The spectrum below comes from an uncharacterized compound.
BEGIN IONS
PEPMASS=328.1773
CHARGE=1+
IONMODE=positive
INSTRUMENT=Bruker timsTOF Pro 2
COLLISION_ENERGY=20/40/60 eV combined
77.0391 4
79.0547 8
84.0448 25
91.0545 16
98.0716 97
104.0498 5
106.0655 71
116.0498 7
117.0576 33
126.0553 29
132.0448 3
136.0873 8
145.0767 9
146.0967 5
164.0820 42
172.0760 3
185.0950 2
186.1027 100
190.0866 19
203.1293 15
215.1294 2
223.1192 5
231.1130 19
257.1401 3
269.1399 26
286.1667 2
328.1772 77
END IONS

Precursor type [M+H]+; M(neutral) = 328.1773 - 1.0073 = 327.1700 Da.
30 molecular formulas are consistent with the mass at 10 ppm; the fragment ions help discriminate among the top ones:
C17H21N5O2 +1.5 ppm, 100%
C14H22FN5O3 -2.0 ppm, 72%
C14H25N5O2S -8.8 ppm, 72%
C15H20F3N5 +9.0 ppm, 74%
Discriminating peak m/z 126.0553: C17H21N5O2 explains as C6H8NO2+; C15H20F3N5 has no candidate.
Fragment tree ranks C17H21N5O2 first (+1.5 ppm, RDBE 10).
Top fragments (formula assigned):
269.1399 C15H17N4O+, loss of C2H5NO
186.1027 C11H12N3+, loss of C6H10N2O2
164.0820 C8H10N3O+, loss of C9H12N2O
126.0553 C6H8NO2+, loss of C11H14N4
117.0576 C8H7N+, loss of C9H15N4O2
106.0655 C7H8N+, loss of C10H14N4O2
98.0716 C4H8N3+, loss of C13H14N2O2
Parts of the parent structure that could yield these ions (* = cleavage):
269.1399 *CC(C*)C(=O)NC(c1ccccc1)c1nnc(C)n1C
186.1027 *C(c1ccccc1)c1nnc(C)n1C
126.0553 *C(=O)C1CN(C(C)=O)C1
106.0655 *NC(*)c1ccccc1
Conclusion: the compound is CC(=O)N1CC(C(=O)NC(c2ccccc2)c2nnc(C)n2C)C1, formula C17H21N5O2.
